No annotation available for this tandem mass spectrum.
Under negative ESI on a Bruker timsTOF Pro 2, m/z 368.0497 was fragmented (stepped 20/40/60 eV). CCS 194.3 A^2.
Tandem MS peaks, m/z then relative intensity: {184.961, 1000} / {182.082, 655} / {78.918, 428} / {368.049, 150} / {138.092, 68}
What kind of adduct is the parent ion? [M-H]-
Formula: C16H20BrNO4
Top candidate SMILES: C1CN(C(=O)CCOc2ccc(C)cc2Br)CCC1C(=O)O
